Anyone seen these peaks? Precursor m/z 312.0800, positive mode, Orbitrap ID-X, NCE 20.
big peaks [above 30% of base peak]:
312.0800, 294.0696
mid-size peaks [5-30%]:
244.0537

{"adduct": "[M+H]+", "formula": "C16H13N3O2S", "precursor_ion": "C16H14N3O2S+", "smiles": "O=C(Nc1ccccc1-c1cn2c(n1)SCC2)c1ccco1"}
